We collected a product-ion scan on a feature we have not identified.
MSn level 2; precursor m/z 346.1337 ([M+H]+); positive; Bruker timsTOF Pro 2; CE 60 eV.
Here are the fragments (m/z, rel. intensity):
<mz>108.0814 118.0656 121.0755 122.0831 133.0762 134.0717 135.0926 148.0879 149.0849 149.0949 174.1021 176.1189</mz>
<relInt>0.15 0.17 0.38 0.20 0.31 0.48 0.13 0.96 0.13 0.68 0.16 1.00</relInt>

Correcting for [M+H]+, the parent compound comes out at 346.1337 - 1.0073 = 345.1264 Da.
For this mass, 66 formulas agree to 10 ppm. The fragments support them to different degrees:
C16H19N5O2S +1.4 ppm, 100%
C11H20ClN9S +3.9 ppm, 100%
C13H17F2N5O4 +4.5 ppm, 100%
C13H18ClF2N7 -4.6 ppm, 100%
Fragment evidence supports C16H19N5O2S and C11H20ClN9S equally; accepted formula C16H19N5O2S at +1.4 ppm with RDBE 10.
With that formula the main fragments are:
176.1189 C10H14N3+, loss of C6H6N2O2S
148.0879 C8H10N3+, loss of C8H10N2O2S
134.0717 C7H8N3+, loss of C9H12N2O2S
133.0762 C8H9N2+, loss of C8H11N3O2S
121.0755 C7H9N2+, loss of C9H11N3O2S
Fragments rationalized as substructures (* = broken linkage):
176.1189 *C(C)N1CCc2cnc(C)nc2C1
148.0879 *N1CCc2cnc(C)nc2C1
134.0717 *c1ncc2c(n1)CN(*)CC2
133.0762 *CCc1cnc(C)nc1C*
Identified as c12nc(C)ncc1CCN(C(C)C(=O)Nc1sccc1C(N)=O)C2 (molecular formula C16H19N5O2S).
